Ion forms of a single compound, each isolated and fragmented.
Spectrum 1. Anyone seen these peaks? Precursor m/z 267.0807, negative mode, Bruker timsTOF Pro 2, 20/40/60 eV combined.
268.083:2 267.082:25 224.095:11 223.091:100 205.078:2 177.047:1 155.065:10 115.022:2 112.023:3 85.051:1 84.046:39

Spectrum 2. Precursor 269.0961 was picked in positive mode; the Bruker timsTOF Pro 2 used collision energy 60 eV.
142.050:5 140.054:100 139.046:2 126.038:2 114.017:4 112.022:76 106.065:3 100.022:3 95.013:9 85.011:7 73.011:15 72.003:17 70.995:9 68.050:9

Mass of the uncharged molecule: 268.0880 from 267.0807 as [M-H]-; 268.0888 from 269.0961 as [M+H]+.
Which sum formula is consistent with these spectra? C12H16N2O3S. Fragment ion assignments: from the [M-H]- precursor, 223.091 C11H15N2OS-; 155.065 C7H11N2S-; 84.046 C4H6NO-. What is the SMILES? C(CCNC(=O)C1(C(=O)O)CC1)c1nc(C)cs1.
